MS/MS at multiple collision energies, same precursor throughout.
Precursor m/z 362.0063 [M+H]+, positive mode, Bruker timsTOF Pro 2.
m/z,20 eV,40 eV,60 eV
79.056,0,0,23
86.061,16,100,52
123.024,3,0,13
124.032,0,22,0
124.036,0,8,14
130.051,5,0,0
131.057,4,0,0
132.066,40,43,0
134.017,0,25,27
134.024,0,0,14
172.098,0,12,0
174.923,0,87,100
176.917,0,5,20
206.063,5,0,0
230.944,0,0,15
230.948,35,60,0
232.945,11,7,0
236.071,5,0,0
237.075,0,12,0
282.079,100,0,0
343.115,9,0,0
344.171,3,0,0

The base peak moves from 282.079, C13H16NO4S+, at the lowest energy to 174.923, C5H4BrS+, at the highest.
1. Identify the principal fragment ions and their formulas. 282.079 C13H16NO4S+, 230.948 C8H8BrOS+, 174.923 C5H4BrS+, 172.098 C8H14NO3+, 134.024 C7H4NO2+, 134.017 C8H6S+, 132.066 C5H10NO3+, 86.061 C4H8NO+
2. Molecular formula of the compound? C13H16BrNO4S
3. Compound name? 4-[4-(5-bromothiophen-2-yl)butanoyl]morpholine-2-carboxylic acid
4. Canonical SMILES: Brc1ccc(CCCC(=O)N2CCOC(C(=O)O)C2)s1
